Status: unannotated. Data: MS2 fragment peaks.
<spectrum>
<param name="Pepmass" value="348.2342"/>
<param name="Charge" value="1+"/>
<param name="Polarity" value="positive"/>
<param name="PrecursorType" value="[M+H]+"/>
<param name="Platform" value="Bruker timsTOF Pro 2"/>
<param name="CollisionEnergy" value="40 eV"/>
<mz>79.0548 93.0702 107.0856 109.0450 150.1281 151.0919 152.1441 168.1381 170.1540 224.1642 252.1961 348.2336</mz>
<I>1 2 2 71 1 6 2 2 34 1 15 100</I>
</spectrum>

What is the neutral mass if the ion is [M+H]+? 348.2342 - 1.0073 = 347.2269 Da.
Only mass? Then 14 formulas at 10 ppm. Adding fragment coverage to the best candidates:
C14H30FN7S +0.5 ppm, 70%
C21H30FNO2 +2.5 ppm, 98%
C14H27F2N7O +6.9 ppm, 86%
C16H28F3N5 -7.9 ppm, 60%
Given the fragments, C21H30FNO2 is the most plausible formula (+2.5 ppm; RDBE 7).
Fragment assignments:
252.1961 C15H26NO2+, loss of C6H5F
170.1540 C10H20NO+, loss of C11H11FO
151.0919 C10H12F+, loss of C11H19NO2
109.0450 C7H6F+, loss of C14H25NO2; fluorobenzyl
Fragments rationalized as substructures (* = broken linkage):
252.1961 *CCC(C)C(=O)N1CCC2(CCC(O)CC2)CC1
170.1540 *N1CCC2(CCC(O)CC2)CC1
151.0919 *C(C)CCc1ccccc1F
109.0450 *Cc1ccccc1F
Record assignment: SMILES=CC(CCc1ccccc1F)C(=O)N1CCC2(CCC(O)CC2)CC1; formula=C21H30FNO2
